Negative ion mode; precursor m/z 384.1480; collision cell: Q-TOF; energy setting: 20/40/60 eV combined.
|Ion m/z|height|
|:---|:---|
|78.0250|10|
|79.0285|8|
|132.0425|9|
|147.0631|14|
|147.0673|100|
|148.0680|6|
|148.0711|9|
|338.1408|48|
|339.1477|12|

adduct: [M+HCOO]-
candidate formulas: C18H18FN5O (+0.8 ppm), C17H23ClFN3O (-4.6 ppm), C14H24ClF2N3O2 (-8.0 ppm), C10H19F2N7O4 (+9.3 ppm); 43 CHNOPSFCl formulas within 10 ppm
formula: C18H18FN5O
precursor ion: C19H19FN5O3-
fragments: 338.1408 C18H17FN5O-, 147.0673 C7H7N4-, 147.0631 C10H8F-
groups: urea, benzene ring, pyridine, aryl fluoride
smiles: Cc1nc2ccc(NC(=O)NC3CC(c4cccc(F)c4)C3)cn2n1
